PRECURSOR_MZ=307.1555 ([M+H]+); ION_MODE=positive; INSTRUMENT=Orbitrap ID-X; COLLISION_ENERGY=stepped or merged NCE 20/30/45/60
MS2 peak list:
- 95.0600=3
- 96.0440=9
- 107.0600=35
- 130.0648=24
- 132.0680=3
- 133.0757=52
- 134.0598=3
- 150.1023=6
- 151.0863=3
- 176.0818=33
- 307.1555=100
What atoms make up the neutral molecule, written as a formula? C18H18N4O
Give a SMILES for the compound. O=C(Cc1c[nH]c2ccccc12)NC1CN(c2ccccn2)C1
